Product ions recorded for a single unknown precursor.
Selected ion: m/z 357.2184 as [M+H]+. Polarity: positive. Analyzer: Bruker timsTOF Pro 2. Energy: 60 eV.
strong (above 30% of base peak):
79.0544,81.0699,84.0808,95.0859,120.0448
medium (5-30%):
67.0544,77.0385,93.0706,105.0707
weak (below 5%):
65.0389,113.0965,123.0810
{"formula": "C21H28N2O3", "smiles": "C(=O)(CC1CCCC(OC)C1)N1CCCCC1c1nc2ccccc2o1"}
